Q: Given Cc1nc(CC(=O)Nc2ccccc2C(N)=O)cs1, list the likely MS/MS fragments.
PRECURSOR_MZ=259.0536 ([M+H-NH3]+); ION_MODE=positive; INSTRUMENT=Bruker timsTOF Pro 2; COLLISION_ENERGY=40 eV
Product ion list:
112.022,100
70.995,49
120.045,18
92.050,9
172.022,7
184.063,5
200.017,5
183.055,4
140.017,4
146.024,4
128.050,3
156.044,3
185.047,2
162.036,2
CCS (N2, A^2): 153.9
